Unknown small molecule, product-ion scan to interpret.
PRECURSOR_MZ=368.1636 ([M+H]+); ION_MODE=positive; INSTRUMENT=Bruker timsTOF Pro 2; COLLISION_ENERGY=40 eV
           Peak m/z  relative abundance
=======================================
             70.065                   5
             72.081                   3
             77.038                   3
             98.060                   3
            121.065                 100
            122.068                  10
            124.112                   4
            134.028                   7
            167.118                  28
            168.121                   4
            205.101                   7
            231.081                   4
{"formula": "C17H25N3O4S", "smiles": "COc1ccc(CNC(=O)N2CCC(S(=O)(=O)N3CCCC3)C2)cc1"}
